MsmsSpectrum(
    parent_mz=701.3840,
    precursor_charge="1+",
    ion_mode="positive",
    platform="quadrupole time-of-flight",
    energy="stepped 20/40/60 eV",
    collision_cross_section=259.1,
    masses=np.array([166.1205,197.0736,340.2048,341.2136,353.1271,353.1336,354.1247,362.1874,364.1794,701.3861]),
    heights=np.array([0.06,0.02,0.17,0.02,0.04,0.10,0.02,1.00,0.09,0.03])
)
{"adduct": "[2M+Na]+", "formula": "C17H29N3O2S", "smiles": "CC(C)Cc1ncc(CNC(=O)N(C)CC2CCCCC2O)s1"}
